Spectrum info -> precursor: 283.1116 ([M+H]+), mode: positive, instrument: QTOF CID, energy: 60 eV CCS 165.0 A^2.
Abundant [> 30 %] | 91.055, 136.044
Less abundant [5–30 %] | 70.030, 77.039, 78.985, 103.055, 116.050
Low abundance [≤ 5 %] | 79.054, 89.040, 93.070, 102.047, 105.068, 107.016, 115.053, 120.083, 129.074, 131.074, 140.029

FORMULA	C13H18N2O3S
RDBE	6
GROUPS	amide, primary amine, benzene ring
SMILES	NCC(C(=O)N1CCS(=O)(=O)CC1)c1ccccc1
